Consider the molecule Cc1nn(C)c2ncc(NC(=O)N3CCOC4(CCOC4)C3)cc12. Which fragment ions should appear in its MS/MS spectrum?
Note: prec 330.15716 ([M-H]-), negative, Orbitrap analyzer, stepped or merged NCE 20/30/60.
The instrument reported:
{44.99773, 21}; {85.02898, 46}; {108.03244, 66}; {137.07139, 100}; {142.08673, 8}; {161.08260, 13}; {284.13976, 59}; {330.15668, 53}
